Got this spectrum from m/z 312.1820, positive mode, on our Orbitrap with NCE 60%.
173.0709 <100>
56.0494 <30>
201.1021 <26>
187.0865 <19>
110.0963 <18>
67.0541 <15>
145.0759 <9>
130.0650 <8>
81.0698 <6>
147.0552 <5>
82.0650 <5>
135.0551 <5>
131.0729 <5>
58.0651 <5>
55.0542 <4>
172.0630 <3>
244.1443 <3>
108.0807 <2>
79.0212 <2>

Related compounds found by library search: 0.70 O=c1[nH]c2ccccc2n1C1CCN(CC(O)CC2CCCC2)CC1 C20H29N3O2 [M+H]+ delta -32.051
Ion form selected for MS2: [M+H]+
Empirical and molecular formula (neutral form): C17H21N5O
Canonical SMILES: c1ccnn1CCN1CCC(n2c(=O)[nH]c3ccccc32)CC1
